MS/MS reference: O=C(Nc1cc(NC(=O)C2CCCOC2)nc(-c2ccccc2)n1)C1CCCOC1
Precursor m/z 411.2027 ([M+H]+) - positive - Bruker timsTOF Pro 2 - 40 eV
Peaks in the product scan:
# major, >30%
187.098 [C10H11N4+] / 299.151 [C16H19N4O2+]
# moderate, 5-30%
188.089 / 199.098 [C11H11N4+] / 213.078 [C11H9N4O+] / 311.151 [C17H19N4O2+] / 411.203 [C22H27N4O4+]
# minor, <5%
85.066 [C5H9O+] / 200.093 / 281.141 [C16H17N4O+]
Ion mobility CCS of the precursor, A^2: 206.6
